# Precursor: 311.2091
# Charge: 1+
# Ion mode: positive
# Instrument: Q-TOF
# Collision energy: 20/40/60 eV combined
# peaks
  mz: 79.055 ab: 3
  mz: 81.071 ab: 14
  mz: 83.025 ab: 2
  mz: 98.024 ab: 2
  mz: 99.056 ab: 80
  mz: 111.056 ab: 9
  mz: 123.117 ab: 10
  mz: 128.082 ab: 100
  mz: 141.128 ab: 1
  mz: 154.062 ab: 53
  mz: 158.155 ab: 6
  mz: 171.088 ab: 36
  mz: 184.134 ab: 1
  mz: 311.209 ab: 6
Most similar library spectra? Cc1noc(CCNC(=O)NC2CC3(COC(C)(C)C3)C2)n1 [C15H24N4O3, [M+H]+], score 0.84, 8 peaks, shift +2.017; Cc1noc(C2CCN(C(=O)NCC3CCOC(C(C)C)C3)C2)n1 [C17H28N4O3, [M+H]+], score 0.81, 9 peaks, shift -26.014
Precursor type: [M+H]+
Empirical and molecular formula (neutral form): C15H26N4O3
Any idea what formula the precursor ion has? C15H27N4O3+
What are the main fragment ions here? 171.088 C6H11N4O2+, 158.155 C9H20NO+, 154.062 C6H8N3O2+, 128.082 C5H10N3O+, 123.117 C9H15+, 111.056 C5H7N2O+, 99.056 C4H7N2O+, 81.071 C6H9+
Assigned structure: Cc1noc(CCNC(=O)NC(C)(CO)C2CCCCC2)n1
